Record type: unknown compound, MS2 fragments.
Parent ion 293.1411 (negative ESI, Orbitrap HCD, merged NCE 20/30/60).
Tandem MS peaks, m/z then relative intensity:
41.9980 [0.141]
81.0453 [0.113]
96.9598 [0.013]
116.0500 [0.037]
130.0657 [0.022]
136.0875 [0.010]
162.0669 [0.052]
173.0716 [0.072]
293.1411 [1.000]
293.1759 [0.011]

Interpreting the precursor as [M-H]- gives M = 293.1411 + 1.0073, i.e. 294.1484 Da.
Against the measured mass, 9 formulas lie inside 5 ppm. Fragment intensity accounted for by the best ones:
C9H20ClFN8 +0.1 ppm, 54%
C17H18N4O +1.1 ppm, 97%
C14H19FN4O2 -2.8 ppm, 97%
C9H22N6O3S +3.3 ppm, 73%
C15H23N2O2P -4.5 ppm, 84%
Parsimony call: C17H18N4O (+1.1 ppm, RDBE 11) beats C14H19FN4O2, which covers the fragments equally but needs more heteroatom kinds.
Can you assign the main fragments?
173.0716 C10H9N2O-, loss of C7H8N2
162.0669 C8H8N3O-, loss of C9H9N
116.0500 C8H6N-, loss of C9H11N3O
81.0453 C4H5N2-, loss of C13H12N2O
41.9980 CNO-, loss of C16H17N3; cyanate
Likely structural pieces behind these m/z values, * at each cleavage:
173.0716 *NC(=O)Cn1ccc2ccccc21
162.0669 *C(=O)NC1CCn2ccnc2C1
116.0500 *n1ccc2ccccc21
Hence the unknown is O=C(Cn1ccc2ccccc21)NC1CCn2ccnc2C1, corresponding to C17H18N4O.
